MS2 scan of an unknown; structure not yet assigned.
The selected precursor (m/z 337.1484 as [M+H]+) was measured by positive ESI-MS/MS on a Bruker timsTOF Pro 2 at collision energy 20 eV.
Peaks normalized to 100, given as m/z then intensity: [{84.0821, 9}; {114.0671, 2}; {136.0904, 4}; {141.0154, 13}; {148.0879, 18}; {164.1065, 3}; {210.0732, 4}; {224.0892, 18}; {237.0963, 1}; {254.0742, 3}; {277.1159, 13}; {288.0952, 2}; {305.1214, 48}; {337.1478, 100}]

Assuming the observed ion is [M+H]+, M is 337.1484 - 1.0073 = 336.1411 Da.
Mass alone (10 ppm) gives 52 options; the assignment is C16H18F2N4O2, error +4.0 ppm, RDBE 9.
Fragment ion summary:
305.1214 C15H15F2N4O+, loss of methanol (CH4O)
224.0892 C12H12F2NO+, loss of C4H7N3O
210.0732 C11H10F2NO+, loss of C5H9N3O
141.0154 C7H3F2O+, loss of C9H16N4O
84.0821 C5H10N+, loss of C11H9F2N3O2; tetrahydropyridinium (piperidine type)
The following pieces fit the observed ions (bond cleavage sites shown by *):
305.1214 *Cc1n[nH]c(C2CCCCN2C(=O)c2cc(F)ccc2F)n1
224.0892 *C1CCCCN1C(=O)c1cc(F)ccc1F
210.0732 *CCCCN(*)C(=O)c1cc(F)ccc1F
141.0154 *C(=O)c1cc(F)ccc1F
Solution: 1-(2,5-difluorobenzoyl)-2-[3-(methoxymethyl)-1H-1,2,4-triazol-5-yl]piperidine (C16H18F2N4O2), SMILES c1c(F)ccc(F)c1C(=O)N1CCCCC1c1nc(COC)n[nH]1.
